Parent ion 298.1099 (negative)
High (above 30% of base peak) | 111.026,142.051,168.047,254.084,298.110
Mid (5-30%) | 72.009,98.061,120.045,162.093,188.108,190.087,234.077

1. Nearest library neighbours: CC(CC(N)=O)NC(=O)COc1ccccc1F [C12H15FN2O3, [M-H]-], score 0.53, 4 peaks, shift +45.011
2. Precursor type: [M-H]-
3. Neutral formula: C14H18FNO5
4. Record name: (2S,3R)-2-[2-(2-fluorophenoxy)butanamido]-3-hydroxybutanoic acid
5. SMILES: CCC(Oc1ccccc1F)C(=O)NC(C(=O)O)C(C)O
6. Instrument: Bruker timsTOF Pro 2
7. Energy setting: 20 eV
8. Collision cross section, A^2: 168.2
